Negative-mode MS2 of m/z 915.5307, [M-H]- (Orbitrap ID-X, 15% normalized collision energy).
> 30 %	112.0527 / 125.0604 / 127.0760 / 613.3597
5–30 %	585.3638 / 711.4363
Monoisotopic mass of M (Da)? 916.5396. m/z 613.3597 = C32H53O11-. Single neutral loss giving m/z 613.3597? C15H26O6. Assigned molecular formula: C47H80O17. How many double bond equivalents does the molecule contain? 8. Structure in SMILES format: COC1CC(OC2CC(C3OC(C)(O)C(C)CC3C)OC2C2(C)CCC(C3(C)CCC4(CC(O)C(C)C(C(C)C5OC(O)(CC(=O)O)C(C)C(OC)C5OC)O4)O3)O2)OC(C)C1OC. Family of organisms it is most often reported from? Thermomonosporaceae.
